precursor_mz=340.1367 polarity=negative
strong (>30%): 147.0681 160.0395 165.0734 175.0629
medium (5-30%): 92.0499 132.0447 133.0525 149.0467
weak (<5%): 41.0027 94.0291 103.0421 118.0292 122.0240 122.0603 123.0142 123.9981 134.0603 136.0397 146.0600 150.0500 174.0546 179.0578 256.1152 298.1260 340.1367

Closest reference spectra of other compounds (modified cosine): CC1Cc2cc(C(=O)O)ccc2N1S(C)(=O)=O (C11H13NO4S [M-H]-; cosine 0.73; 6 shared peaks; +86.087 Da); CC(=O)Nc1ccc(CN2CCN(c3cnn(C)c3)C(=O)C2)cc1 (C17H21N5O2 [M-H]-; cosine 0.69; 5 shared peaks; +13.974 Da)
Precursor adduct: [M-H]-
Calculate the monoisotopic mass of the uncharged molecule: 341.1449
Suggest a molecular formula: C20H23NO2S
MS2 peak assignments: 175.0629 C10H9NO2-; 165.0734 C10H13S-; 160.0395 C9H6NO2-; 147.0681 C9H9NO-; 133.0525 C8H7NO-
What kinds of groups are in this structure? amide, ketone, thioether, benzene ring
Tentative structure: CC(=O)Nc1ccc(C(=O)CSc2ccc(C(C)(C)C)cc2)cc1
MS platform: Orbitrap ID-X
Collision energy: 60% (normalized)
